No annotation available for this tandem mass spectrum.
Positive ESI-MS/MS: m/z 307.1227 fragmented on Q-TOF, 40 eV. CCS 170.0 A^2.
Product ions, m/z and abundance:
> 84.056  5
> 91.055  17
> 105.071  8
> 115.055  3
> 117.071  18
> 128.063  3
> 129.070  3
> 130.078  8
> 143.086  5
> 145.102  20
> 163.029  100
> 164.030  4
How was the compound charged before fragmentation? [M+H]+
Which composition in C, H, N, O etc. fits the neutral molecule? C14H18N4O2S
Output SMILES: Cn1nncc1S(=O)(=O)NC1C(c2ccccc2)C1(C)C
